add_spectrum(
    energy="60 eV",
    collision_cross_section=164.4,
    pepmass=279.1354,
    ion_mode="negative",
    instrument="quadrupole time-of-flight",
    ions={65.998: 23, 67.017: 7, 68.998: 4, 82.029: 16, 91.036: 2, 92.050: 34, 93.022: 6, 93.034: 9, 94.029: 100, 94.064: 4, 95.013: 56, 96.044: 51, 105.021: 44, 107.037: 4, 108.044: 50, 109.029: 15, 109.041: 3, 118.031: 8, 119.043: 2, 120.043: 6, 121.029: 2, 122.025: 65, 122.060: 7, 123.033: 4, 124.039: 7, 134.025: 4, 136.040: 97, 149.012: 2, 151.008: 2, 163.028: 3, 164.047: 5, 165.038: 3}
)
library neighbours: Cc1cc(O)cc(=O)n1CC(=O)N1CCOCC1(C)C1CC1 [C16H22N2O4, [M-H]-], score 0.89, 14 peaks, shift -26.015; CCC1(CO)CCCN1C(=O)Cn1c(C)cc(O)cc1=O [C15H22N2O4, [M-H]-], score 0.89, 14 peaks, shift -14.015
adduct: [M-H]-
candidate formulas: C14H20N2O4 (+1.3 ppm), C15H21FN2S (+6.2 ppm), C14H23ClF2O (+7.6 ppm); 18 CHNOPSFCl formulas within 10 ppm
formula: C14H20N2O4
smiles: Cc1cc(O)cc(=O)n1CC(=O)N1CCOCC(C)C1
name: 4-hydroxy-6-methyl-1-[2-(6-methyl-1,4-oxazepan-4-yl)-2-oxoethyl]-1,2-dihydropyridin-2-one
